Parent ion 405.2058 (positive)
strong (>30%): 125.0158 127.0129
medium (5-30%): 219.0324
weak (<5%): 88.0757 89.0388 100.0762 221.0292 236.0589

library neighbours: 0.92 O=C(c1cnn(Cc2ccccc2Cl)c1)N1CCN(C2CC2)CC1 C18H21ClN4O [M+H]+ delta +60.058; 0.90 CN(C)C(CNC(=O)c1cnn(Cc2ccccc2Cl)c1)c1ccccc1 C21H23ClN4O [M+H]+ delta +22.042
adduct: [M+H]+
candidate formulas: C18H32N2O6S (+1.0 ppm), C21H29ClN4O2 (+1.5 ppm), C17H31F3O7 (-9.1 ppm); 105 CHNOPSFCl formulas within 10 ppm
formula: C21H29ClN4O2
smiles: CC(C)CC(CNC(=O)c1cnn(Cc2ccccc2Cl)c1)N1CCOCC1
instrument: Bruker timsTOF Pro 2
collision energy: 60 eV
ccs: 206.2
